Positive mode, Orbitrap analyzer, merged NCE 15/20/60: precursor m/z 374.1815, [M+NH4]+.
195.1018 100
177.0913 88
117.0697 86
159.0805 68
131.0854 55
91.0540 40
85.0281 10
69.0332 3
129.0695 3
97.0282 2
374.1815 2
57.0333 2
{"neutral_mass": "356.1471", "formula": "C17H24O8", "smiles": "O=C(O)CC(CCc1ccccc1)OC1OC(CO)C(O)C(O)C1O"}
